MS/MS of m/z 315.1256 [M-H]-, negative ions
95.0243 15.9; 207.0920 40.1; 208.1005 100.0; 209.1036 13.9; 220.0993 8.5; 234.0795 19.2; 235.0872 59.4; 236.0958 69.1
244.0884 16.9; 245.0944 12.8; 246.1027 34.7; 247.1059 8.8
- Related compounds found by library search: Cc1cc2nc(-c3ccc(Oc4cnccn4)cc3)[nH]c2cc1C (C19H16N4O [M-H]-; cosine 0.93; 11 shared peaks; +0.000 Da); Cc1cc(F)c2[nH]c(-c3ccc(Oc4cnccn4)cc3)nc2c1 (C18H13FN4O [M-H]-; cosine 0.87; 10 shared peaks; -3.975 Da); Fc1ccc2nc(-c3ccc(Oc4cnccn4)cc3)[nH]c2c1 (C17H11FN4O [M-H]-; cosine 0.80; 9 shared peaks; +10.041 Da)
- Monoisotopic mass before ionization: 316.1324
- Give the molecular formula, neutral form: C19H16N4O
- Annotated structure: Cc1ccc(C)c2[nH]c(-c3ccc(Oc4cnccn4)cc3)nc12
- Name: 4,7-dimethyl-2-[4-(pyrazin-2-yloxy)phenyl]-1H-1,3-benzodiazole
- Which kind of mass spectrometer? Bruker timsTOF Pro 2
- Energy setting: 60 eV
- CCS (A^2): 193.6
